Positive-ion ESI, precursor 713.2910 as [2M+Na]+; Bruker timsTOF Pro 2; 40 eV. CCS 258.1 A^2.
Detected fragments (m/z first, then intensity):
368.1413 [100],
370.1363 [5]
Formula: C18H23N3O2S
Precursor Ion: C36H46N6NaO4S2+
